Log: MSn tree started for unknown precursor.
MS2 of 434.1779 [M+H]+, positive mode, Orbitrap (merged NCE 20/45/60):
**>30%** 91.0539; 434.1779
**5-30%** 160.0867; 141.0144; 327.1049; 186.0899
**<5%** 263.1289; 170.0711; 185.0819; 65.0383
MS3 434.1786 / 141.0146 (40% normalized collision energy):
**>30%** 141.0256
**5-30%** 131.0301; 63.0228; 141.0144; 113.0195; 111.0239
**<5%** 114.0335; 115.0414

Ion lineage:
C24H22F2N5O+, minus C17H19N5 gives C7H3F2O+
1. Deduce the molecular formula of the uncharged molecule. C24H21F2N5O
2. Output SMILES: Fc1ccc(F)c(C(=O)N2CCC3(C2)Nc2cccnc2N=C3NCc2ccccc2)c1
